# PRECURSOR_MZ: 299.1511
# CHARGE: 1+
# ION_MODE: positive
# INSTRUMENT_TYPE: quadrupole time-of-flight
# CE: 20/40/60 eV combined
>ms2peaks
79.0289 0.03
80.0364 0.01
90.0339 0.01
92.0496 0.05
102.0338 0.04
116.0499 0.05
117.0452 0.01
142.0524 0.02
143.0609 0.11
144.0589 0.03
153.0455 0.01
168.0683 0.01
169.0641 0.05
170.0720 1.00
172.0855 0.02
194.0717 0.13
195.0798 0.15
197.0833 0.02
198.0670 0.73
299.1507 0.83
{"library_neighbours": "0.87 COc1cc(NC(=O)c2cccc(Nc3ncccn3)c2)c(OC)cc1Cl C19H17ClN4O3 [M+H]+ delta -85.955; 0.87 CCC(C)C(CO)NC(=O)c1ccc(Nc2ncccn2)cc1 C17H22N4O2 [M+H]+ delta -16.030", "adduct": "[M+H]+", "formula": "C16H18N4O2", "groups": "amide, aniline nitrogen, benzene ring, pyrimidine", "smiles": "c1c(Nc2ncccn2)cccc1C(=O)NCC1(C)COC1"}
